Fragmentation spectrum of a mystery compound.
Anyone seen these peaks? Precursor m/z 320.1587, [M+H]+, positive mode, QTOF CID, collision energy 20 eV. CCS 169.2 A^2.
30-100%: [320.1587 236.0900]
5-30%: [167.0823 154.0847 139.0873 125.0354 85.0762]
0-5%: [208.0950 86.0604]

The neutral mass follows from [M+H]+ as 320.1587 - 1.0073 = 319.1514 Da.
Mass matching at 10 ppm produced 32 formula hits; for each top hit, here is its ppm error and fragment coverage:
C9H18FN9O3 -0.8 ppm, 100%
C14H20F3N3O2 +2.1 ppm, 100%
C10H22N7O3P -2.4 ppm, 100%
C12H17N9O2 +2.8 ppm, 100%
C16H21N3O4 -5.6 ppm, 100%
The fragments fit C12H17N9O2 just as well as C14H20F3N3O2, but the true formula is C14H20F3N3O2 (+2.1 ppm, RDBE 5).
The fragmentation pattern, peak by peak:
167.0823 C8H11N2O2+, loss of C6H10F3N
154.0847 C6H11F3N+, loss of C8H10N2O2
125.0354 C5H5N2O2+, loss of C9H16F3N
85.0762 C4H9N2+, loss of C10H12F3NO2
Fragment-to-structure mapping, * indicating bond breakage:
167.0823 *C(=O)CCc1nc(CCC)no1
154.0847 *N1CCCC(C(F)(F)F)C1
125.0354 *C(=O)CCc1nc(*)no1
Everything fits CCCc1noc(CCC(=O)N2CCCC(C(F)(F)F)C2)n1, a C14H20F3N3O2 molecule.
